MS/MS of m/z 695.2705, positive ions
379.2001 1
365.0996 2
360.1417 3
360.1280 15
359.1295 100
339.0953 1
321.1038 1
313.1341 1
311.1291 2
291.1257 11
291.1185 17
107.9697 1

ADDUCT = [2M+Na]+
FORMULA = C16H18F2N4O2
PRECURSOR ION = C32H36F4N8NaO4+
SMILES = C(F)(F)OCC1CCN(C(=O)c2cccnc2-c2cnn(C)c2)C1
INSTRUMENT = Bruker timsTOF Pro 2
COLLISION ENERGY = 40 eV
CCS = 256.1
